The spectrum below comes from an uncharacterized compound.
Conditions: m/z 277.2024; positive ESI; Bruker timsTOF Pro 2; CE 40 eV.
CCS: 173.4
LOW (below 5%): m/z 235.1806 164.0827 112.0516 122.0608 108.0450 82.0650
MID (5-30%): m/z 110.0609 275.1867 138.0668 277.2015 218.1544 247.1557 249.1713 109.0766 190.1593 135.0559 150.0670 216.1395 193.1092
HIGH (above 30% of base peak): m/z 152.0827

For [M+H]+ the neutral molecule weighs 277.2024 - 1.0073 = 276.1951.
Searched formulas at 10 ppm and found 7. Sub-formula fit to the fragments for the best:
C15H24N4O +0.4 ppm, 100%
C12H25FN4O2 -3.7 ppm, 80%
C13H29N2O2P -5.6 ppm, 79%
C8H21FN10 +6.0 ppm, 34%
C14H29ClN2O -6.2 ppm, 67%
In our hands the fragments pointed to C15H24N4O: +0.4 ppm, RDBE 6.
Top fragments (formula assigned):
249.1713 C13H21N4O+, loss of ethylene (C2H4)
247.1557 C13H19N4O+, loss of C2H6
152.0827 C7H10N3O+, loss of C8H15N
150.0670 C7H8N3O+, loss of C8H17N
138.0668 C6H8N3O+, loss of C9H17N
135.0559 C7H7N2O+, loss of C8H18N2
109.0766 C6H9N2+, loss of C9H16N2O
These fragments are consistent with 2-amino-6-[1-(3-cyclobutylpropyl)pyrrolidin-3-yl]pyrimidin-4-ol, C15H24N4O (Nc1nc(O)cc(C2CCN(CCCC3CCC3)C2)n1).
